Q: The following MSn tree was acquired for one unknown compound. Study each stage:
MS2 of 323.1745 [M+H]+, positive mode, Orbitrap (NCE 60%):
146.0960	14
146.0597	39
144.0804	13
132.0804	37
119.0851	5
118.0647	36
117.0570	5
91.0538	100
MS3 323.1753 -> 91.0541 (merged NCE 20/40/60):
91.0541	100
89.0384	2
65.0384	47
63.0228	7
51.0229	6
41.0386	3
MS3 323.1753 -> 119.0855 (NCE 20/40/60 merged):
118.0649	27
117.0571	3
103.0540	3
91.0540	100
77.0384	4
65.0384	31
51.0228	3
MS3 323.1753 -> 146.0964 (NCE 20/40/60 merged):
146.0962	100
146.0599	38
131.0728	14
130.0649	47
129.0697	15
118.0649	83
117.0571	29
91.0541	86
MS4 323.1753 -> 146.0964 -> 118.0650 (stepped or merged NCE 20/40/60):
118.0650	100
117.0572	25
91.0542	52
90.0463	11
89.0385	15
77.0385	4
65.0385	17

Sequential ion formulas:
C20H23N2O2+ -(C13H16N2O2)-> C7H7+
C20H23N2O2+ -(C11H12N2O2)-> C9H11+
C20H23N2O2+ -(C10H11NO2)-> C10H12N+ -(C2H4)-> C8H8N+
1. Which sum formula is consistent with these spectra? C20H22N2O2
2. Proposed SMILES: CC(CNC(Cc1c[nH]c2ccccc12)C(=O)O)c1ccccc1
3. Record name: N-(2-phenylpropyl)tryptophan
